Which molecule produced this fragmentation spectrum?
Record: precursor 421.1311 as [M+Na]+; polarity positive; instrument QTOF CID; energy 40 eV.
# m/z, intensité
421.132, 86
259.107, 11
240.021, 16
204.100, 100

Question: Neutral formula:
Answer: C20H22N4O3S
Question: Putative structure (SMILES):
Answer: COCc1ccc(C2CCCN2C(=O)NCc2nnc(-c3ccccc3)s2)o1
